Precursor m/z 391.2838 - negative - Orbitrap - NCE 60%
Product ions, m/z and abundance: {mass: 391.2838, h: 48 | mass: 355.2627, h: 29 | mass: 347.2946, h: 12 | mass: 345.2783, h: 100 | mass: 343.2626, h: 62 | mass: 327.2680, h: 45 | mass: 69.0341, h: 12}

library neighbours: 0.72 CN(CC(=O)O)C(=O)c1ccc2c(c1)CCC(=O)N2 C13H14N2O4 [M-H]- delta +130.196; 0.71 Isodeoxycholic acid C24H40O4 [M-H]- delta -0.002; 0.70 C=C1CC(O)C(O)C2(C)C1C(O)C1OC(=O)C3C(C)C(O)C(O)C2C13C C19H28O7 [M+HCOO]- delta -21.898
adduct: [M-H]-
formula: C24H40O4
rdbe: 5
np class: Terpenoids > Steroids
groups: carboxylic acid; alcohol; steroid-type tetracycle
name: Deoxycholic acid
smiles: CC(CCC(=O)O)C1CCC2C3CCC4CC(O)CCC4(C)C3CC(O)C12C
main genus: Homo
